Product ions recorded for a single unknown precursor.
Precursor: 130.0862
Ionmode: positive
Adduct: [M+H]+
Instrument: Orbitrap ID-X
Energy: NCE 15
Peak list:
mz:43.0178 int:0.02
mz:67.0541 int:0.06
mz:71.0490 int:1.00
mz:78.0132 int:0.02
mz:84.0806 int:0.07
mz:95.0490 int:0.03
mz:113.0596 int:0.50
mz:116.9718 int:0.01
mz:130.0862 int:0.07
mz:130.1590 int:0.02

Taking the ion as [M+H]+, the neutral mass is 130.0862 - 1.0073 = 129.0789 Da.
Formula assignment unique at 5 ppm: C6H11NO2 (err -0.4 ppm, RDBE 2).
Proposed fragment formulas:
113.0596 C6H9O2+, loss of ammonia (H3N)
84.0806 C5H10N+, loss of formic acid (or H2O + CO) (CH2O2)
71.0490 C4H7O+, loss of C2H5NO
67.0541 C5H7+, loss of CH5NO2
What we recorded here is vigabatrin, with formula C6H11NO2 and SMILES C=CC(N)CCC(=O)O.
